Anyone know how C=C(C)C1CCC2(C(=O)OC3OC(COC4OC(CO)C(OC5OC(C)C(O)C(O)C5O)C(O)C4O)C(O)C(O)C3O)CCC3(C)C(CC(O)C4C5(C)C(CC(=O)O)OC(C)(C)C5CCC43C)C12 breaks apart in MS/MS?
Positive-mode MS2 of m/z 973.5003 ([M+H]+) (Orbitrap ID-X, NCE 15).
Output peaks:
30-100%: 485.3255 [C30H45O5+]
5-30%: 647.3781 [C36H55O10+], 467.3152 [C30H43O4+], 439.3206 [C29H43O3+], 427.2838, 425.3051, 381.2779
0-5%: 665.3870 [C36H57O11+]
